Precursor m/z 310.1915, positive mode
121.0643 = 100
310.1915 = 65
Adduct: [M+H]+
Candidate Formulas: C19H23N3O (+0.4 ppm), C11H25ClFN7 (-0.6 ppm), C16H24FN3O2 (-3.3 ppm), C14H23F4N3 (+4.6 ppm); 7 CHNOPSFCl formulas within 5 ppm
Formula: C19H23N3O
Rdbe: 10
Smiles: CCCCn1c(NCc2ccc(OC)cc2)nc2ccccc21
Instrument: Orbitrap ID-X
Collision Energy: NCE 20
